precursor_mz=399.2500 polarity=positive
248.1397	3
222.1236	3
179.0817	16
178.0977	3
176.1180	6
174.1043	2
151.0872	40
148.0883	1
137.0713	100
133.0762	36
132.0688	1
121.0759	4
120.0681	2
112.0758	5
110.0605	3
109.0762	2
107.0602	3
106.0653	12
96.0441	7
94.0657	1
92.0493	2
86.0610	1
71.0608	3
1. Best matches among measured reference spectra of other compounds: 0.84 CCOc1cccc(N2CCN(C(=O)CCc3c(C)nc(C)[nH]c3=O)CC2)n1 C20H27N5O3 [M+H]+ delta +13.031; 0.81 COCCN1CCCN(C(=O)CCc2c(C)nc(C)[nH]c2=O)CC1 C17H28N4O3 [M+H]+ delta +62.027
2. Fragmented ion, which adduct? [M+H]+
3. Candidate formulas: C21H30N6O2 (-0.8 ppm), C19H40FO3PS (+1.9 ppm), C18H33F3N2O4 (+8.7 ppm); 55 CHNOPSFCl formulas within 10 ppm
4. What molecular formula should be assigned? C21H30N6O2
5. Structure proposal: Cc1nc(C)c(CCC(=O)N2CCN(c3ccc(CN(C)C)cn3)CC2)c(=O)[nH]1
6. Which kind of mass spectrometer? Bruker timsTOF Pro 2
7. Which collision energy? 60 eV
8. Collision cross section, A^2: 188.0
